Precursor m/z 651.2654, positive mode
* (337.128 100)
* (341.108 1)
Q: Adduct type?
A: [2M+Na]+
Q: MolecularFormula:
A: C16H18N4O3
Q: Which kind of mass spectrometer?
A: Bruker timsTOF Pro 2
Q: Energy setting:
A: 20 eV
Q: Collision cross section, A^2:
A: 235.0
